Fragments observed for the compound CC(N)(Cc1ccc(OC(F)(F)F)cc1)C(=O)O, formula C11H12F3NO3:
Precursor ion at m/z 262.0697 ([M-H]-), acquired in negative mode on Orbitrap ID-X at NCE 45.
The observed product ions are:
<mass>84.9901 86.0242 175.0369 245.0422</mass>
<intensity>100 61 5 2</intensity>
<assignment>"CF3O-" "C3H4NO2-" "" "C11H8F3O3-"</assignment>
